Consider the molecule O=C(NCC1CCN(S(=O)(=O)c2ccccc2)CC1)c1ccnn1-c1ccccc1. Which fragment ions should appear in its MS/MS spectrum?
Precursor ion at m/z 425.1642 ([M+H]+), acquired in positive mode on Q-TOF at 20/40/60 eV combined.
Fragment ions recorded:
- >30%: 171.056 [C10H7N2O+]	425.165 [C22H25N4O3S+]
- 5-30%: 116.050	145.076 [C9H9N2+]	238.090 [C12H16NO2S+]
- <5%: 77.039 [C6H5+]
Collision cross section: 196.3
